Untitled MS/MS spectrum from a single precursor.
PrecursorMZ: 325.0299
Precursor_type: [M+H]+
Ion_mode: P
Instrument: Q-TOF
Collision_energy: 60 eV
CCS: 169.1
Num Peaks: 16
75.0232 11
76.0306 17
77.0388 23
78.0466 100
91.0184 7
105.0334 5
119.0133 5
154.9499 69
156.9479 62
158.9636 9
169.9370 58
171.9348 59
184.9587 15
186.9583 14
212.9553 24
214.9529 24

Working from [M+H]+: M = 325.0299 - 1.0073 = 324.0226 Da.
Elemental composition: C12H13BrN4O2, +1.3 ppm, RDBE 8.
Interpretation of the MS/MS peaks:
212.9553 C8H6BrO2+, loss of C4H8N4
184.9587 C7H6BrO+, loss of C5H8N4O
154.9499 C6H4Br+, loss of C6H10N4O2
105.0334 C7H5O+, loss of C5H9BrN4O; benzoyl
78.0466 C6H6+, loss of C6H8BrN4O2
77.0388 C6H5+, loss of C6H9BrN4O2; phenyl
76.0306 C6H4+, loss of C6H10BrN4O2
75.0232 C6H3+, loss of C6H11BrN4O2
Hit: 3-bromo-4-methoxy-N-[(1-methyl-1H-1,2,4-triazol-5-yl)methyl]benzamide, C12H13BrN4O2, C(=O)(NCc1ncnn1C)c1ccc(OC)c(Br)c1
